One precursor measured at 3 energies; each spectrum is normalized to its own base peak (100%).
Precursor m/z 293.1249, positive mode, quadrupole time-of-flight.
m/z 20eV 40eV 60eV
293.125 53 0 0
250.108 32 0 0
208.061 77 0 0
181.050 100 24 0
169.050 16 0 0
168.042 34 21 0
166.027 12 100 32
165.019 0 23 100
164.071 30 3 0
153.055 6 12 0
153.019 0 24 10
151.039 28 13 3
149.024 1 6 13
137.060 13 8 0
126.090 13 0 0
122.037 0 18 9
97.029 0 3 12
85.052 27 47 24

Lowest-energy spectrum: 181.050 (C9H9O4+) on top. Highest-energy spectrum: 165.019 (C8H5O4+) on top.
Q: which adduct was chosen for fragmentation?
[M+H]+
Which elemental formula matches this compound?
C13H16N4O4
Which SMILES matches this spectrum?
CCCn1nnnc1COc1ccc(C(=O)O)cc1OC
